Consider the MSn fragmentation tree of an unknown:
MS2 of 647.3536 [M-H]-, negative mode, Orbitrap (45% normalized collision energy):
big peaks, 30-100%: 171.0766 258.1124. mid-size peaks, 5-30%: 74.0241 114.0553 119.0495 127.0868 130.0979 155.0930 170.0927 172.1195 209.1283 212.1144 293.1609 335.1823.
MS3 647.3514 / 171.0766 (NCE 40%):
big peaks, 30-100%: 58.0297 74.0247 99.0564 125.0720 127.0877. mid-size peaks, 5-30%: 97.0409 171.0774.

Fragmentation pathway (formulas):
C30H47N8O8-, minus C23H36N6O5 gives C7H11N2O3-
{"formula": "C30H48N8O8", "class": "Organic Polymers > Polypeptides", "smiles": "CC(C)CC(NC(=O)C(Cc1ccc(O)cc1)NC(=O)C(N)CCCN=C(N)N)C(=O)N1CCCC1C(=O)NC(C(=O)O)C(C)O", "name": "proctolin"}
